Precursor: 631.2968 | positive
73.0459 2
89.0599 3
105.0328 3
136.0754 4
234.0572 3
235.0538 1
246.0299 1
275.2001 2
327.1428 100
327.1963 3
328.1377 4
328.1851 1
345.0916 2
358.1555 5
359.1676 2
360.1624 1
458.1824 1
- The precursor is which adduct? [2M+Na]+
- Elemental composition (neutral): C15H20N4O3
- Which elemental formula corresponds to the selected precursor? C30H40N8NaO6+
- Major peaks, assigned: 327.1428 C15H20N4NaO3+; 136.0754 C8H10NO+
- Index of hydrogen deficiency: 8
- Deduced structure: Cc1noc2ncc(NC(=O)CCCC(=O)NC(C)C)cc12
- Identify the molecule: N'-{3-methyl-[1,2]oxazolo[5,4-b]pyridin-5-yl}-N-(propan-2-yl)pentanediamide
- MS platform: Bruker timsTOF Pro 2
- Which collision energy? 60 eV
- CCS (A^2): 244.1
